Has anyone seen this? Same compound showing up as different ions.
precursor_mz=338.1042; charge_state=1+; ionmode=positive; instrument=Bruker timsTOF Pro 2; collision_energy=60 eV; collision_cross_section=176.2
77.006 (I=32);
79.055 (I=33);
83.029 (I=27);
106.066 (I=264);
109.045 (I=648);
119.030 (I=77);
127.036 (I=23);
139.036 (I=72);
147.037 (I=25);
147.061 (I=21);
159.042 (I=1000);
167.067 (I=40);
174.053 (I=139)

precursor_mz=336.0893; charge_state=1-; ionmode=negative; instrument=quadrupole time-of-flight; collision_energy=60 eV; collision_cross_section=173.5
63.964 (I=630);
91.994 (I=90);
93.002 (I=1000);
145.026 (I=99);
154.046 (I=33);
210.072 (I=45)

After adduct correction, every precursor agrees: 337.0969 from 338.1042 as [M+H]+, 337.0966 from 336.0893 as [M-H]-.
1. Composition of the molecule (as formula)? C14H18F3NO3S
2. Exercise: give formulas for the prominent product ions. from the [M-H]- precursor, 154.046 C8H6F2N-; 145.026 C7H4F3-; 93.002 C2H5O2S-; 63.964 O2S-
3. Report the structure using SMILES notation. CC(C)S(=O)(=O)C(C)C(=O)NCc1ccc(C(F)(F)F)cc1
